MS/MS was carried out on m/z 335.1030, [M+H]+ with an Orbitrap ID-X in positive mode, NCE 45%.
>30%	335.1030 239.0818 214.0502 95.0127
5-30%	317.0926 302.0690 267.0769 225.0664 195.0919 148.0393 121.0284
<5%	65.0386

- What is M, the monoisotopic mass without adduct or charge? 334.0954
- Write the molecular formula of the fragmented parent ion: C19H15N2O4+
- Formula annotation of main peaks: 317.0926 C19H13N2O3+, 267.0769 C15H11N2O3+, 239.0818 C14H11N2O2+, 225.0664 C13H9N2O2+, 214.0502 C12H8NO3+, 195.0919 C13H11N2+, 121.0284 C7H5O2+, 95.0127 C5H3O2+
- Any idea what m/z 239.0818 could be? C14H11N2O2+
- Molecular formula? C19H14N2O4
- functional_groups: amide; lactam; benzene ring; furan
- Translate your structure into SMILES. CN1C(=O)c2cc(NC(=O)c3ccco3)ccc2Oc2ccccc21
